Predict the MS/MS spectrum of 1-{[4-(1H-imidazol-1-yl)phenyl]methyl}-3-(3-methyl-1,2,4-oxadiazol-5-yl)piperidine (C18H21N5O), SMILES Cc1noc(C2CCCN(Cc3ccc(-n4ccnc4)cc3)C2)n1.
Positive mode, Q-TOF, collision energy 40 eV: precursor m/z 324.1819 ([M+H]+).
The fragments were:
masses = { 130.0656, 145.0764, 157.0768, 158.0841, 186.1033, 240.1503, 267.1607, 324.1811 };
heights = { 107, 41, 1000, 663, 32, 33, 53, 96 };
annotation = ["C9H8N+", "C9H9N2+", "C10H9N2+", "C10H10N2+", "C11H12N3+", "C15H18N3+", "", "C18H22N5O+"]
